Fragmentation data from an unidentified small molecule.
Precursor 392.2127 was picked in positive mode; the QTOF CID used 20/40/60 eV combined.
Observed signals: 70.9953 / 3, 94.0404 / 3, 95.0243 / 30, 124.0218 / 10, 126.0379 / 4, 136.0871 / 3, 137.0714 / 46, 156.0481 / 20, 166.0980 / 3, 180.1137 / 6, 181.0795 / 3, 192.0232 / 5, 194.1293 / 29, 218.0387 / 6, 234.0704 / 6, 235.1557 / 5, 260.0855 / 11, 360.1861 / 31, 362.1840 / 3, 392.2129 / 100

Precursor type [M+H]+; M(neutral) = 392.2127 - 1.0073 = 391.2054 Da.
A 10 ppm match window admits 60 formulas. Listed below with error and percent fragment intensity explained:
C16H30FN5O3S +0.2 ppm, 87%
C17H34N3O3PS -1.1 ppm, 84%
C19H29N5O2S +3.1 ppm, 99%
C14H30ClN9S +5.3 ppm, 81%
C16H27F2N5O4 +5.9 ppm, 92%
The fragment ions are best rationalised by C19H29N5O2S (delta +3.1 ppm, RDBE 8).
Explained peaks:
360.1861 C18H26N5OS+, loss of methanol (CH4O)
234.0704 C11H12N3OS+, loss of C8H18N2O
194.1293 C10H16N3O+, loss of C9H14N2OS
156.0481 C7H10NOS+, loss of C12H20N4O
137.0714 C7H9N2O+, loss of C12H21N3OS
124.0218 C6H6NS+, loss of C13H24N4O2
95.0243 C4H3N2O+, loss of C15H27N3OS
Formula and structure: C19H29N5O2S; c1cn(C(C)C)nc1C(=O)N1CCCN(Cc2csc(C(C)OC)n2)CC1
